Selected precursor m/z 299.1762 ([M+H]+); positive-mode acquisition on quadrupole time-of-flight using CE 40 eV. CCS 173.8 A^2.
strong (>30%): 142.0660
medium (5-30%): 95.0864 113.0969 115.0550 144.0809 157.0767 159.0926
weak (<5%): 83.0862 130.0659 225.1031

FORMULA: C18H22N2O2
RDBE: 9
SMILES: CCC1(C(=O)NCc2cnc3ccccc3c2)CCOCC1
